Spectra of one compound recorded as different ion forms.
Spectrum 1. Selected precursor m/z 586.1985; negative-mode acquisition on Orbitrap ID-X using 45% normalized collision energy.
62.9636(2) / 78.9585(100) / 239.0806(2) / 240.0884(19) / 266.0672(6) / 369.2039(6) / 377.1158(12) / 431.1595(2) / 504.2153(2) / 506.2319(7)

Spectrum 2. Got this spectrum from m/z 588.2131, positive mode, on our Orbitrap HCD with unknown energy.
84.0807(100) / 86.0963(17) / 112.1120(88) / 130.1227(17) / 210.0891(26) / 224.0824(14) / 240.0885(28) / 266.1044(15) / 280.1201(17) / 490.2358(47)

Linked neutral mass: 587.2058 from 586.1985 as [M-H]-, 587.2058 from 588.2131 as [M+H]+
1. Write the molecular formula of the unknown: C26H31FN7O6P
2. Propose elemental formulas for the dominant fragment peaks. from the [M+H]+ precursor, 490.2358 C26H29FN7O2+; 240.0885 C12H10N5O+; 210.0891 C7H17NO4P+; 112.1120 C7H14N+; 84.0807 C5H10N+
3. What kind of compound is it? Diazanaphthalenes / Benzodiazines
4. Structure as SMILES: CCN(CCCOc1ccc2c(Nc3cc(CC(=O)Nc4cccc(F)c4)[nH]n3)ncnc2c1)CCOP(=O)(O)O
5. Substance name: Barasertib
